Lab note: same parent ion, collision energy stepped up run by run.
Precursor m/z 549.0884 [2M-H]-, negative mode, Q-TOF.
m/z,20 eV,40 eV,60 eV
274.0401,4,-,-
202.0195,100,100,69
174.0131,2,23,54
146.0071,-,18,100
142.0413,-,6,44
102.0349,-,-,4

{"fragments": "202.0195 C8H4N5S-", "formula": "C11H9N5O2S", "smiles": "O=C(O)CCSc1nc2ccccc2c2nnnn12"}
